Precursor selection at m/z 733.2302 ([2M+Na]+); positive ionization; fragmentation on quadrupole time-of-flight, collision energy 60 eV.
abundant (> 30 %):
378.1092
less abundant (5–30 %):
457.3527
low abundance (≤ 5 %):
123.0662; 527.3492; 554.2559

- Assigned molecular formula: C18H18ClN5O
- Which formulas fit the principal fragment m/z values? 378.1092 C18H18ClN5NaO+
- SMILES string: c1nn(C)cc1C1CC1C(=O)Nc1cc(C)n(-c2cccc(Cl)c2)n1
- So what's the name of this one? (1R,2R)-N-[1-(3-chlorophenyl)-5-methyl-1H-pyrazol-3-yl]-2-(1-methyl-1H-pyrazol-4-yl)cyclopropane-1-carboxamide
